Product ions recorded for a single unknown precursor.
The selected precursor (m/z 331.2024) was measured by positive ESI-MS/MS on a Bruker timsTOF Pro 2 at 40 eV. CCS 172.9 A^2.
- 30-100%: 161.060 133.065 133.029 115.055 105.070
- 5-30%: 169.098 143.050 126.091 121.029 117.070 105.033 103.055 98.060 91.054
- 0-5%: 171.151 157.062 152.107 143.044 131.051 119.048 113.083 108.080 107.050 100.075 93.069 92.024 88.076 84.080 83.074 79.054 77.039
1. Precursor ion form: [M+H]+
2. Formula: C19H26N2O3
3. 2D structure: C=CCOc1ccccc1C(=O)N1CCC(N2CCC(O)C2)CC1
